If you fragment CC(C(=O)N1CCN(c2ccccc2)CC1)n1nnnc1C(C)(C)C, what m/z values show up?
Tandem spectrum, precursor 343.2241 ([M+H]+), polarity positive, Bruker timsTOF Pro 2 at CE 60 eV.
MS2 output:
77.0392, 40% "C6H5+"; 104.0502, 100% "C7H6N+"; 106.0660, 56% "C7H8N+"; 118.0661, 33% "C8H8N+"; 120.0818, 73% "C8H10N+"; 132.0818, 92% "C9H10N+"; 160.1005, 29% "C10H12N2+"
CCS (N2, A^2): 179.0
